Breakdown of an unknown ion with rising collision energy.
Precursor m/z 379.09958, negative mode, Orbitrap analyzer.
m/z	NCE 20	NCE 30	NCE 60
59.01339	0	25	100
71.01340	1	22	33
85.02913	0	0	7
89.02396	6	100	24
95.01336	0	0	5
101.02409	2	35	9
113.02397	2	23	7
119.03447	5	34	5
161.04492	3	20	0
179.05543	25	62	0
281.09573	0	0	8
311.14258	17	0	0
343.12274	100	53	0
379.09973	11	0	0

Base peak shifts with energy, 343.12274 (C12H23O11-) first, then 59.01339 (C2H3O2-) at the top of the ramp.
Question: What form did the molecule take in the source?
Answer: [M+Cl]-
Question: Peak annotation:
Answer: 343.12274 C12H23O11-; 179.05543 C6H11O6-; 161.04492 C6H9O5-; 119.03447 C4H7O4-; 113.02397 C5H5O3-; 101.02409 C4H5O3-; 89.02396 C3H5O3-; 71.01340 C3H3O2-
Question: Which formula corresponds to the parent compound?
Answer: C12H24O11
Question: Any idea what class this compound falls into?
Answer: Fatty acyl glycosides
Question: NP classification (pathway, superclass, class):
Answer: Carbohydrates; Saccharides
Question: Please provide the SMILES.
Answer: OCC(O)C(O)C(OC1OC(CO)C(O)C(O)C1O)C(O)CO
